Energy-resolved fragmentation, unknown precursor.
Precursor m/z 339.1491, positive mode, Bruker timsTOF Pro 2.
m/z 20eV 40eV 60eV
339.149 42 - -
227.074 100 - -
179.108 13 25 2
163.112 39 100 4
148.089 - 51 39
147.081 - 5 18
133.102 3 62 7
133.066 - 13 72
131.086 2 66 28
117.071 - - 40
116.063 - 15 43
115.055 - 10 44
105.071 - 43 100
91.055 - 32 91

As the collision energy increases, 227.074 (C11H15O3S+) gives way to 105.071 (C8H9+) as the dominant ion.
{"adduct": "[M+H]+", "fragments": "227.074 C11H15O3S+; 163.112 C11H15O+; 147.081 C10H11O+; 133.102 C10H13+; 131.086 C10H11+; 117.071 C9H9+; 105.071 C8H9+; 91.055 C7H7+", "formula": "C15H22N4O3S", "smiles": "Cc1cc(OC)c(C(C)C)cc1S(=O)(=O)N(C)Cc1nnc[nH]1"}
